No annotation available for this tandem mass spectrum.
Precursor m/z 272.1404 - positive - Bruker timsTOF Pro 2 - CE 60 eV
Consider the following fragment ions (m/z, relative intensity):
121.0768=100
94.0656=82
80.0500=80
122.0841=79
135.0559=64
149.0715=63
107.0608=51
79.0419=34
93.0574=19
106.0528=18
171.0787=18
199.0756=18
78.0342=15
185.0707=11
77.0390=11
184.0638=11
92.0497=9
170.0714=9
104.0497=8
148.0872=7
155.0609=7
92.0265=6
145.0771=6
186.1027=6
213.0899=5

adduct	[M+H]+
neutral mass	271.1321
fragments	135.0559 C7H7N2O+; 122.0841 C7H10N2+; 121.0768 C7H9N2+; 94.0656 C6H8N+; 80.0500 C5H6N+
formula	C15H17N3O2
smiles	COc1cccc(NC(=O)c2ccc(N(C)C)nc2)c1
name	6-(dimethylamino)-N-(3-methoxyphenyl)pyridine-3-carboxamide
